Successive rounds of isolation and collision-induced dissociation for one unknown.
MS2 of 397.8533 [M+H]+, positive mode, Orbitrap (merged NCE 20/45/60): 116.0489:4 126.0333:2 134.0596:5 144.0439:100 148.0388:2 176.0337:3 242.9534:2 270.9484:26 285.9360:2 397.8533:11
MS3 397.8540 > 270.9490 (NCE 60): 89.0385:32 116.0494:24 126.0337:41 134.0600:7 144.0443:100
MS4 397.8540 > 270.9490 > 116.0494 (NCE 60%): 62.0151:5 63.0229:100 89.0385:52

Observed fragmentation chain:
C9H6I2NO+ -(I)-> C9H6INO+ -(CIO)-> C8H6N+
FORMULA	C9H5I2NO
SMILES	Oc1c(I)cc(I)c2cccnc12
NAME	iodoquinol
